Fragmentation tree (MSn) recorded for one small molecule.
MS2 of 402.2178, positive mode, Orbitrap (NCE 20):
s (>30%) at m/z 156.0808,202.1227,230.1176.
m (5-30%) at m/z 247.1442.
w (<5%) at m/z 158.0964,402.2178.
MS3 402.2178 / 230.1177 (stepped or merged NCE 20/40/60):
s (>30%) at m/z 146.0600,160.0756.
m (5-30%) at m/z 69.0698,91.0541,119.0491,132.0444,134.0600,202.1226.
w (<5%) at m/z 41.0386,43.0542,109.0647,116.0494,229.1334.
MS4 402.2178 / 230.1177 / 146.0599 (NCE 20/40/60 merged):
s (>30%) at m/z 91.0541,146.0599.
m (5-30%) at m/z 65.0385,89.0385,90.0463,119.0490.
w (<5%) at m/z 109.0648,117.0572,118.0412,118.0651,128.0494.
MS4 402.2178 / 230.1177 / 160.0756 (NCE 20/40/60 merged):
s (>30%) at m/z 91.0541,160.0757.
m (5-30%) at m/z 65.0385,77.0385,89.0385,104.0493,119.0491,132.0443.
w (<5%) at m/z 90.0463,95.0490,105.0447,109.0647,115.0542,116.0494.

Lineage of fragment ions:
C25H28N3O2+, minus C11H12N2 gives C14H16NO2+, minus C5H8O gives C9H8NO+
C25H28N3O2+, minus C11H12N2 gives C14H16NO2+, minus C4H6O gives C10H10NO+
Determine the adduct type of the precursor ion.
[M+H]+
Formula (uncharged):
C25H27N3O2
Predicted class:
Organic acids and derivatives > Carboxylic acids and derivatives > Amino acids, peptides, and analogues
Proposed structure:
CC(C)CC(C(=O)N1CCc2[nH]c3ccccc3c2C1)N1Cc2ccccc2C1=O
